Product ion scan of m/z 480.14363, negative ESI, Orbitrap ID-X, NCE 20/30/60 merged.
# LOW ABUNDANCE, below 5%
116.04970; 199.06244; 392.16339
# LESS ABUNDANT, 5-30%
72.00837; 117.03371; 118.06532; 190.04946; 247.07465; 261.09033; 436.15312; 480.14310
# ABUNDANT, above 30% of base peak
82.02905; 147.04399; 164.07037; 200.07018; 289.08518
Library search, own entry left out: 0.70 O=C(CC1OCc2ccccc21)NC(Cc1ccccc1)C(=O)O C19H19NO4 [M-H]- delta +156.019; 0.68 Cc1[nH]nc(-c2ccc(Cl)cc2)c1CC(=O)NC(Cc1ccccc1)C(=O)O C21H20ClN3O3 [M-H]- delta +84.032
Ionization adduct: [M-H]-
Which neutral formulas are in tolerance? C20H22F3N7O2S (+0.3 ppm), C25H24F5NOS (+2.1 ppm), C29H23NO6 (-3.4 ppm), C18H28ClF4NO7 (+3.9 ppm), C18H37Cl2NO5S2 (+3.9 ppm); 151 CHNOPSFCl formulas within 5 ppm
What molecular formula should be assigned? C29H23NO6
Which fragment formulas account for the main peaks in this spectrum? 164.07037 C9H10NO2-; 147.04399 C9H7O2-; 82.02905 C4H4NO-
Substructure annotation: carboxylic acid, amide, benzene ring, furan
Top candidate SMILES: Cc1c(CC(=O)NC(Cc2ccccc2)C(=O)O)c(=O)oc2cc3occ(-c4ccccc4)c3cc12
Substance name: EiM07-29223
